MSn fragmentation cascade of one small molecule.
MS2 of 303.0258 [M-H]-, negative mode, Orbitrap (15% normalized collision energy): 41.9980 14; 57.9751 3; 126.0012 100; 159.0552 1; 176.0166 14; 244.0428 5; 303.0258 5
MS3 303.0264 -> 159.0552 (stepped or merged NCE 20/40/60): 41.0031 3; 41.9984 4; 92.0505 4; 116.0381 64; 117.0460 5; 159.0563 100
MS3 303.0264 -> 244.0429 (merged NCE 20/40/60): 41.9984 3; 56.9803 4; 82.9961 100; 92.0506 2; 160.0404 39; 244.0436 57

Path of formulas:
C14H11N2O2S2- -(CHNS)-> C13H10NO2S-
- Which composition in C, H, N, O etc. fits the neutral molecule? C14H12N2O2S2
- Proposed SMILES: c1csc(C(=O)NC(=S)Nc2cccc(C(C)=O)c2)c1
